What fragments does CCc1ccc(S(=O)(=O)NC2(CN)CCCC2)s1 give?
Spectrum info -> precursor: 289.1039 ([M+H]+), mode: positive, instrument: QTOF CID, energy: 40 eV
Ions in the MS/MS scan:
77.039:3[C6H5+] 79.054:26[C6H7+] 81.070:100[C6H9+] 98.097:89[C6H12N+] 99.026:3[C5H7S+]
